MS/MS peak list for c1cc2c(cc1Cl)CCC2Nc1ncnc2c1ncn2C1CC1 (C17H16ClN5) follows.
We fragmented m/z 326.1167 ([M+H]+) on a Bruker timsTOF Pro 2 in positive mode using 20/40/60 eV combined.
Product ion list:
ProductMz	115.0547	116.0624	136.0621	151.0313	176.0938	326.1176
Intensity	14	16	13	30	100	6
